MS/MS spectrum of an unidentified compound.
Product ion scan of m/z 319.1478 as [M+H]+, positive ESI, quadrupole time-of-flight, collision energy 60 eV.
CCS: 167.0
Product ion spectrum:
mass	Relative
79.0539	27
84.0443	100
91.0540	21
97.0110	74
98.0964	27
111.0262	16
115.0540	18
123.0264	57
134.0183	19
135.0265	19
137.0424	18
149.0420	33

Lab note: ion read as [M+H]+, so M = 319.1478 - 1.0073 = 318.1405 Da.
10 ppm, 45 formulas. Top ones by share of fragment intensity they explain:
C17H22N2O2S +1.0 ppm, 100%
C14H23FN2O3S -2.6 ppm, 96%
C10H19FN8OS +5.9 ppm, 100%
Coverage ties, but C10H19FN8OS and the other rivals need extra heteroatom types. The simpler C17H22N2O2S is right (+1.0 ppm; RDBE 8).
Fragment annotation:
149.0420 C9H9S+, loss of C8H14N2O2
135.0265 C8H7S+, loss of C9H16N2O2
134.0183 C8H6S+, loss of C9H17N2O2
123.0264 C7H7S+, loss of C10H16N2O2
98.0964 C6H12N+, loss of C11H11NO2S
84.0443 C4H6NO+, loss of C13H17NOS
79.0539 C6H7+, loss of C11H16N2O2S
Cleaved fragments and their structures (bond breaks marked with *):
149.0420 *CCC(*)C=Cc1cccs1
135.0265 *CC(*)C=Cc1cccs1
134.0183 *CC(*)C=Cc1cccs1
123.0264 *C(*)C=Cc1cccs1
Conclusion: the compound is O=C1CCC(C(=O)N2CCCCCC2C=Cc2cccs2)N1, formula C17H22N2O2S.
